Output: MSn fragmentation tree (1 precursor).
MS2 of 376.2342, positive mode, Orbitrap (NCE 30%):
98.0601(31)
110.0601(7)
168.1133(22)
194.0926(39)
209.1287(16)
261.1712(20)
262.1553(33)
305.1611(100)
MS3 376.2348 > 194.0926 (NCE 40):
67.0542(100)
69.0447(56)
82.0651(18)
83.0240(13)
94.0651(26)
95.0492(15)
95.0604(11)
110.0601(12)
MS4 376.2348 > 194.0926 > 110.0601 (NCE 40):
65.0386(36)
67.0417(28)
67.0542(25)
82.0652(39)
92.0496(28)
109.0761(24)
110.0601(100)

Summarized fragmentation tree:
C19H30N5O3+ -(C10H18N2O)-> C9H12N3O2+ -(C3H4N2O)-> C6H8NO+
What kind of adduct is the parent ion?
[M+H]+
What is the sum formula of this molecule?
C19H29N5O3
Q: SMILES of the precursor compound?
Cc1noc(C2CCN(C(=O)C3CCN(C(=O)N4CCCC4)CC3)CC2)n1
